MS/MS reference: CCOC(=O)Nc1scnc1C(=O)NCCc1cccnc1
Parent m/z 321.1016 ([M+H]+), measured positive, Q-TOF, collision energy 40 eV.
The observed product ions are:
DOMINANT | 106.066 [C7H8N+]; 152.976 [C5HN2O2S+]
INTERMEDIATE | 123.092 [C7H11N2+]; 124.981 [C4HN2OS+]; 126.996 [C4H3N2OS+]; 170.986 [C5H3N2O3S+]
MINOR | 94.066 [C6H8N+]; 275.060 [C12H11N4O2S+]
Ion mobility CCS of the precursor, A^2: 169.4
